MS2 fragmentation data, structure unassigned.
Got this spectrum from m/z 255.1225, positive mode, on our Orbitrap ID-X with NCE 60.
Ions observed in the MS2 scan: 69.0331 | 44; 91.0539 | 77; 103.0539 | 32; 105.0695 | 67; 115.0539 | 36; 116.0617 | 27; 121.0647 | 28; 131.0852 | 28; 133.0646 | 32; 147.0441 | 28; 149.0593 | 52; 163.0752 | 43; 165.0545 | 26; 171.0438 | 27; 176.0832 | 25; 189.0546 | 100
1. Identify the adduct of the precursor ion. [M+H]+
2. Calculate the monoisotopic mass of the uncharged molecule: 254.1154
3. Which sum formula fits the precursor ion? C13H19O5+
4. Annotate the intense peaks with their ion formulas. 189.0546 C11H9O3+; 163.0752 C10H11O2+; 149.0593 C9H9O2+; 91.0539 C7H7+; 69.0331 C4H5O+
5. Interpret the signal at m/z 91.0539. C7H7+
6. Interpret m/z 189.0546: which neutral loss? C2H10O2
7. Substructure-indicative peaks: 121.0647 = methoxybenzyl, 91.0539 = benzyl/tropylium
8. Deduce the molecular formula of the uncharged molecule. C13H18O5
9. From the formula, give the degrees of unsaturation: 5
10. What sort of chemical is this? Organooxygen compounds / Carbonyl compounds
11. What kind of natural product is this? Polyketides > Phloroglucinols > Acyl phloroglucinols
12. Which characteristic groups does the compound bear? ketone, phenol, alcohol, methoxy, benzene ring
13. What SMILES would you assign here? OCCc1c(O)cc(OC)c(C(=O)CCC)c1O
14. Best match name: Phomalone
15. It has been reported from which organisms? Leptosphaeria etheridgei
